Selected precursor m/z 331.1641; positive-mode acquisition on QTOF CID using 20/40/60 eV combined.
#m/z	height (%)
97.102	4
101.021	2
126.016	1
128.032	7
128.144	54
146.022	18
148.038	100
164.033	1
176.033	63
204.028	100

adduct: [M+H]+
candidate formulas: C16H21F3N2O2 (+4.0 ppm), C19H18N6 (-7.5 ppm), C12H28FN2O3PS (+7.9 ppm), C16H27O5P (-8.4 ppm); 45 CHNOPSFCl formulas within 10 ppm
formula: C16H21F3N2O2
fragments: 204.028 C8H5F3NO2+, 176.033 C7H5F3NO+, 148.038 C6H5F3N+
smiles: C1CC(C)CCC1N(C)C(=O)Cn1cc(C(F)(F)F)ccc1=O
